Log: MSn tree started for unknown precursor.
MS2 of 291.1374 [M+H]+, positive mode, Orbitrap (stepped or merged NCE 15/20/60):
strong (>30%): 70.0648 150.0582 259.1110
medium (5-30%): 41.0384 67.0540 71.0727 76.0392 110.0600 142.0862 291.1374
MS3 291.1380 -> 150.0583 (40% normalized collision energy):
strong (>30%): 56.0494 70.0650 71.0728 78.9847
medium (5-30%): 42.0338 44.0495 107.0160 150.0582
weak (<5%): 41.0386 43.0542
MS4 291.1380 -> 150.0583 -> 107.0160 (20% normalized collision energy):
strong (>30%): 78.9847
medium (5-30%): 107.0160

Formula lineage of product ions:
C12H23N2O4S+ -(C7H11NO2)-> C5H12NO2S+ -(C2H5N)-> C3H7O2S+
1. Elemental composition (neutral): C12H22N2O4S
2. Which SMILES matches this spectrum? C1(CNC(=O)N2CCS(=O)(=O)CC2C)(OC)CCC1
